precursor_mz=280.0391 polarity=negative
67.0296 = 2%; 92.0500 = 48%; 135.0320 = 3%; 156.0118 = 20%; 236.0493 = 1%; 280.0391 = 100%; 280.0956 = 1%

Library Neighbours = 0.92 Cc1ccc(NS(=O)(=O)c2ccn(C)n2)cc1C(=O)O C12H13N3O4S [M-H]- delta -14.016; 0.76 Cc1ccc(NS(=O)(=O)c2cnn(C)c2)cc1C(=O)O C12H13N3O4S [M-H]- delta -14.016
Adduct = [M-H]-
Formula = C11H11N3O4S
Rdbe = 8
Smiles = Cn1ccc(S(=O)(=O)Nc2cccc(C(=O)O)c2)n1
Instrument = Orbitrap ID-X
Collision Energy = NCE 20%
